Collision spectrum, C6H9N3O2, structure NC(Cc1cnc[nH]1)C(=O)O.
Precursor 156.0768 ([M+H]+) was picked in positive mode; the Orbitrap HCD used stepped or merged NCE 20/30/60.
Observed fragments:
56.049:180[C3H6N+] 68.049:33 81.045:70[C4H5N2+] 82.052:134[C4H6N2+] 83.060:370[C4H7N2+] 93.045:199[C5H5N2+] 95.060:81[C5H7N2+] 110.071:999[C5H8N3+] 156.077:135[C6H10N3O2+]
